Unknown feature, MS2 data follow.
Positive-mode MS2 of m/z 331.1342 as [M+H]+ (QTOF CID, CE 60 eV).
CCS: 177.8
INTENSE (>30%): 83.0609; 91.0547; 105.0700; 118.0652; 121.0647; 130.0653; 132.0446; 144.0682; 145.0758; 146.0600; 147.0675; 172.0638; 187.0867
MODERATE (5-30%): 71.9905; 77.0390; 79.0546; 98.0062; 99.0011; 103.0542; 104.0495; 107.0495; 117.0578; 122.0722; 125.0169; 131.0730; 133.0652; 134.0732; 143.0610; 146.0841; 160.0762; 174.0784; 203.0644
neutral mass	330.1263
precursor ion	C15H19N6OS+
fragments	187.0867 C11H11N2O+; 121.0647 C8H9O+; 91.0547 C7H7+
diagnostic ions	77.0390 = phenyl
formula	C15H18N6OS
rdbe	10
groups	methoxy; thioether; benzene ring; imidazole
smiles	COc1ccc(-n2ccnc2SC(C)c2nnnn2C)c(C)c1
